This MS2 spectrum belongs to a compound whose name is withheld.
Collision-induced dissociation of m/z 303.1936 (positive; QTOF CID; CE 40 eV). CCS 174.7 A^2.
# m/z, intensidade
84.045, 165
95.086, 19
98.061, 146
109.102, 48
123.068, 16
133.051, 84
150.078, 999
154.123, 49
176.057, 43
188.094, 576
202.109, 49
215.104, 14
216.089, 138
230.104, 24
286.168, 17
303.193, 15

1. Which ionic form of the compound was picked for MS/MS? [M+H]+
2. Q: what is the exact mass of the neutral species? 302.1855
3. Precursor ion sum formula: C15H23N6O+
4. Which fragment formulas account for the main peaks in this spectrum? 216.089 C10H10N5O+; 188.094 C9H10N5+; 150.078 C6H8N5+; 98.061 C5H8NO+; 84.045 C4H6NO+
5. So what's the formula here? C15H22N6O
6. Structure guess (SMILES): Cn1ncc2c(NC3CCC(=O)NC3C(C)(C)C)ncnc21
